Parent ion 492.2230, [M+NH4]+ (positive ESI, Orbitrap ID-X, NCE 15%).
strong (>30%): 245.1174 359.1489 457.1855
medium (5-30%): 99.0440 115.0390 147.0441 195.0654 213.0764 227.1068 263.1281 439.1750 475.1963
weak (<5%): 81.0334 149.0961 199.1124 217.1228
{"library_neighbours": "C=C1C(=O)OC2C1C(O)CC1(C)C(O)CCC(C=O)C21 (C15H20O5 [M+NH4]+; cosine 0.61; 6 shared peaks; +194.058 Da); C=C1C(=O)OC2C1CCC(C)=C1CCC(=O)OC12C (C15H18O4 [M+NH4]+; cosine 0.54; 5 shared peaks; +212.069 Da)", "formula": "C25H30O9", "fragments": "475.1963 C25H31O9+, 457.1855 C25H29O8+, 439.1750 C25H27O7+, 359.1489 C20H23O6+, 263.1281 C15H19O4+, 245.1174 C15H17O3+, 195.0654 C10H11O4+, 115.0390 C5H7O3+", "np_class": "Terpenoids > Sesquiterpenoids", "groups": "ester; lactone; ketone; alcohol", "smiles": "C1(=O)CC2C(=C)CC(OC(=O)C(=CCO)COC(=O)C(C)=CCO)C3C(=C)C(=O)OC3C2C1C"}
